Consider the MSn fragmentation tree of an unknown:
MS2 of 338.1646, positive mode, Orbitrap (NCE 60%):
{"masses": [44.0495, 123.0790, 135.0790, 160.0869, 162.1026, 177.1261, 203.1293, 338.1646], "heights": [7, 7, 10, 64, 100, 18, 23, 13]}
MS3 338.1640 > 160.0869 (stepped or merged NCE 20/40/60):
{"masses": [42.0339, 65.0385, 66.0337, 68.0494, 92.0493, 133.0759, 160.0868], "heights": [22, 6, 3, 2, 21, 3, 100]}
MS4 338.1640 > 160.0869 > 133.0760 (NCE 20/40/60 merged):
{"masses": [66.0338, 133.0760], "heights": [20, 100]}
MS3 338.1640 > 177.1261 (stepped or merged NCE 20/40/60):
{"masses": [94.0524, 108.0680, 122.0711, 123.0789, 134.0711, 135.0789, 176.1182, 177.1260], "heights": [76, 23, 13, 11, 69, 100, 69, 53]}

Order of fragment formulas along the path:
C15H24N5O2S+ -(C6H14N2O2S)-> C9H10N3+ -(CHN)-> C8H9N2+
C15H24N5O2S+ -(C5H9N2O2S)-> C10H15N3+
Question: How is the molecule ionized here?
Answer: [M+H]+
Question: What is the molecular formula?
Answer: C15H23N5O2S
Question: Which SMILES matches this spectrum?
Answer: Cc1cc(N2CC3CN(S(=O)(=O)N4CCCC4)CC3C2)ncn1
